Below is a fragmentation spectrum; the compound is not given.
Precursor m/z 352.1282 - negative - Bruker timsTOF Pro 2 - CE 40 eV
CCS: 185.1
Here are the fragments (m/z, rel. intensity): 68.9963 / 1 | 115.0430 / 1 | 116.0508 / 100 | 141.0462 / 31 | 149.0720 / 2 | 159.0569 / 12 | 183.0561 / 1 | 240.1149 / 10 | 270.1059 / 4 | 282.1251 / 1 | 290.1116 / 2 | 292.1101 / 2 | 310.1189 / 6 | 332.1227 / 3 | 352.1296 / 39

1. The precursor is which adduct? [M-H]-
2. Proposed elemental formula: C17H18F3N3O2
3. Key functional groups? amide; benzene ring; indole; piperidine; trifluoromethyl
4. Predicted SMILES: CC(=O)N1CC(NC(=O)c2ccc3[nH]ccc3c2)CCC1C(F)(F)F
